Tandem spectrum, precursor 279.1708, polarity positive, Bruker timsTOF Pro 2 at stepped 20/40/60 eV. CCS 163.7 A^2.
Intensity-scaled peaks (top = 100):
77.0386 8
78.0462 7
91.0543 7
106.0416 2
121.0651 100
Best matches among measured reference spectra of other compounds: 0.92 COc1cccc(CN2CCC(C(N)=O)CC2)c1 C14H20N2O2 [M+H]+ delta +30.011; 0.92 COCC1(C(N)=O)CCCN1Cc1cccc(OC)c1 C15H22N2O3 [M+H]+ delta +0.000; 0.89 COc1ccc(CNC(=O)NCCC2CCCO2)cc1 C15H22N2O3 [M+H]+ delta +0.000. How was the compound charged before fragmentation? [M+H]+. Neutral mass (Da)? 278.1630. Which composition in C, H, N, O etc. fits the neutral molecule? C15H22N2O3. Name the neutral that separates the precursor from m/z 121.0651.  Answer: C7H14N2O2. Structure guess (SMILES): COCC1(C(N)=O)CCCN1Cc1ccc(OC)cc1. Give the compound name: 2-(methoxymethyl)-1-[(4-methoxyphenyl)methyl]pyrrolidine-2-carboxamide.
